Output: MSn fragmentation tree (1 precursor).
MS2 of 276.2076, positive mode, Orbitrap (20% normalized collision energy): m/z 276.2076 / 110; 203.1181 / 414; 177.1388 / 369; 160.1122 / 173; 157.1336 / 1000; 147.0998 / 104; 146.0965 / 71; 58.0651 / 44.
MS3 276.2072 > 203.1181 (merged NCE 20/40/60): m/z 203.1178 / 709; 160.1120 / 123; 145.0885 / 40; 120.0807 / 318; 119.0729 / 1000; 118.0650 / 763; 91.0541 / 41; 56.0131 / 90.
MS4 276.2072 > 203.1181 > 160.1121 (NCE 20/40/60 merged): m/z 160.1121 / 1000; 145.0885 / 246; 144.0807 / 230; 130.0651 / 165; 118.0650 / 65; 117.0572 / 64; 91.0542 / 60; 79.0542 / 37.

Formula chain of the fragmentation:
C16H26N3O+ -(C4H11N)-> C12H15N2O+ -(CHNO)-> C11H14N+
1. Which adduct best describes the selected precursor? [M+H]+
2. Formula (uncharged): C16H25N3O
3. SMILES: CC(CNC(=O)NC(C)CC)N1CCc2ccccc21
